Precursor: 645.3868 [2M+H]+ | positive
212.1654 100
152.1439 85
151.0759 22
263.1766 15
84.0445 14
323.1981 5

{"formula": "C17H26N2O4", "precursor_ion": "C34H53N4O8+", "fragments": "323.1981 C17H27N2O4+, 263.1766 C15H23N2O2+, 212.1654 C12H22NO2+, 152.1439 C10H18N+, 151.0759 C9H11O2+, 84.0445 C4H6NO+", "groups": "ester, amide, lactam, methoxy, pyrrolidine", "name": "methyl 4-cyclohexyl-1-(5-oxopyrrolidine-2-carbonyl)pyrrolidine-2-carboxylate", "smiles": "COC(=O)C1CC(C2CCCCC2)CN1C(=O)C1CCC(=O)N1", "instrument": "Bruker timsTOF Pro 2", "collision_energy": "60 eV", "ccs": "249.3"}
